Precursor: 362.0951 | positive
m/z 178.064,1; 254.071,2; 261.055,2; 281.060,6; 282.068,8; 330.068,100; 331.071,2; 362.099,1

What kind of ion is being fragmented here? [M+H]+. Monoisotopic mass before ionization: 361.0874. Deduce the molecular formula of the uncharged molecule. C17H13F2N3O4. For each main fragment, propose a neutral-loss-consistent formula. 330.068 C16H10F2N3O3+. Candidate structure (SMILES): COC(=O)c1n[nH]c2ccc(NC(=O)c3ccc(OC(F)F)cc3)cc12. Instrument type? Bruker timsTOF Pro 2. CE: 20 eV. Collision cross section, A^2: 291.9.
